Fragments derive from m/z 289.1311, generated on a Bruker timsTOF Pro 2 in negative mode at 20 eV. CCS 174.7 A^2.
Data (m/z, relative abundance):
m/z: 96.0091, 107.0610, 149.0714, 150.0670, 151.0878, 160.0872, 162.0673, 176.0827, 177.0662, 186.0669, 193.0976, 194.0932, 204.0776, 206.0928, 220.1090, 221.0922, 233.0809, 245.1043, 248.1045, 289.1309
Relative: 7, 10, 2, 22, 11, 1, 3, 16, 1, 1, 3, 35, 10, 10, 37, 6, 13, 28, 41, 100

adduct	[M-H]-
formula	C14H18N4O3
smiles	O1C(C)Cc2c(C(=O)NCc3cc(C)no3)n[nH]c2C1C
